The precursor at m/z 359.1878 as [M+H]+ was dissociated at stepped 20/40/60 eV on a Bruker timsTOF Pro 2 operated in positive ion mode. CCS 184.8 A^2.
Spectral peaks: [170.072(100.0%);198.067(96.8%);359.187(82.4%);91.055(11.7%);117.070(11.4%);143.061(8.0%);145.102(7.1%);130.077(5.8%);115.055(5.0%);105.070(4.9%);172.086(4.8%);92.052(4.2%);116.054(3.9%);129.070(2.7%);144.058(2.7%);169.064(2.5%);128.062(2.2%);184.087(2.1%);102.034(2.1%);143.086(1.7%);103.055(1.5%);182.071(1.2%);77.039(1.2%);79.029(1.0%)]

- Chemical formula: C22H22N4O
- Substance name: N-[3-(3-benzyl-3-methylazetidine-1-carbonyl)phenyl]pyrimidin-2-amine
- Structure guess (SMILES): CC1(Cc2ccccc2)CN(C(=O)c2cccc(Nc3ncccn3)c2)C1
